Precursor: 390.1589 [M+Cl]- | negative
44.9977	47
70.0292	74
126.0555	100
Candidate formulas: C20H25N3O3 (-0.3 ppm), C18H27F2N3S (+0.3 ppm), C12H27ClFN7O2 (-1.1 ppm), C15H28F3N3OS (-2.9 ppm); 21 CHNOPSFCl formulas within 5 ppm
Composition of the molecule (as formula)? C20H25N3O3
What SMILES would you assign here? CC1(C(=O)NC2CC(=O)N(C3CC3c3ccccc3)C2)CCC(=O)NC1
MS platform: Orbitrap ID-X
CE: NCE 60
